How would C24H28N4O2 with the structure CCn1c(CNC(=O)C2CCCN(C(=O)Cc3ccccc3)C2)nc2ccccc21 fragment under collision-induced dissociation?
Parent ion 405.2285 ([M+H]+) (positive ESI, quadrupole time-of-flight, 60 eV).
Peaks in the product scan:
84.082[19%] [C5H10N+] 91.055[16%] [C7H7+] 112.076[16%] [C6H10NO+]
118.066[8%] [C8H8N+] 119.063[4%] 131.061[12%] [C8H7N2+]
159.092[100%] [C10H11N2+]
CCS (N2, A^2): 190.1
